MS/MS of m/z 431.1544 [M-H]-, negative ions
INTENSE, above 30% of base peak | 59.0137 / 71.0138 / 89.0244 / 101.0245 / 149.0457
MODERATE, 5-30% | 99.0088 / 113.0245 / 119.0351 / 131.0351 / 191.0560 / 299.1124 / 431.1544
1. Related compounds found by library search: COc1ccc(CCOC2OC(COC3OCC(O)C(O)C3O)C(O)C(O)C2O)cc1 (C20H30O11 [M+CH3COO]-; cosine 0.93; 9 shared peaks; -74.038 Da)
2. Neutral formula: C19H28O11
3. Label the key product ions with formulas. 149.0457 C5H9O5-; 101.0245 C4H5O3-; 89.0244 C3H5O3-; 71.0138 C3H3O2-; 59.0137 C2H3O2-
4. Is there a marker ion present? 113.0245 = hexuronic-acid or hexose ring fragment, 59.0137 = acetate or sugar cross-ring ion
5. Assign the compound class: Organic oxygen compounds > Organooxygen compounds > Carbohydrates and carbohydrate conjugates
6. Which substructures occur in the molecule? phenol, alcohol, glycoside, benzene ring
7. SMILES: OCC1(O)COC(OCC2OC(OCCc3ccc(O)cc3)C(O)C(O)C2O)C1O
8. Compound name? Osmanthuside H
9. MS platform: Orbitrap ID-X
10. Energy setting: 30% (normalized)
